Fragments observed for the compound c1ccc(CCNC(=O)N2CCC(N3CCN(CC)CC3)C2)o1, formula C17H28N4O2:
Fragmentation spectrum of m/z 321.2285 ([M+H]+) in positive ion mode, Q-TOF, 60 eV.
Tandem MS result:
**Major** 97.0764 [C5H9N2+]; 112.0998 [C6H12N2+]; 84.0813 [C5H10N+]; 111.0921 [C6H11N2+]; 95.0497 [C6H7O+]; 70.0659 [C4H8N+]; 115.1234 [C6H15N2+]
**Moderate** 125.0715 [C6H9N2O+]; 72.0813 [C4H10N+]; 98.0606 [C5H8NO+]; 125.1074 [C7H13N2+]; 68.0502 [C4H6N+]; 83.0610 [C4H7N2+]; 96.0447 [C5H6NO+]; 126.1146 [C7H14N2+]; 96.0815 [C6H10N+]; 67.0548 [C5H7+]; 140.1310 [C8H16N2+]
Collision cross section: 175.3
